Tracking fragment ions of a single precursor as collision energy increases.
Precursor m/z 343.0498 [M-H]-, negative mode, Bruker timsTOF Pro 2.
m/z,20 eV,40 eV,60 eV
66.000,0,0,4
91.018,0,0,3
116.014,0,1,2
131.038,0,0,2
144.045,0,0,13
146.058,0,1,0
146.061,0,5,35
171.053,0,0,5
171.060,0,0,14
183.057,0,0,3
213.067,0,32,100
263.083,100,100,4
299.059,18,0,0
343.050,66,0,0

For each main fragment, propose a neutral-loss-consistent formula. 299.059 C16H12ClN2O2-; 263.083 C16H11N2O2-; 146.061 C9H8NO-; 144.045 C9H6NO-
What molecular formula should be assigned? C17H13ClN2O4
Can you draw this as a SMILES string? O=C1CCc2cc(C(=O)Nc3ccc(Cl)c(C(=O)O)c3)ccc2N1
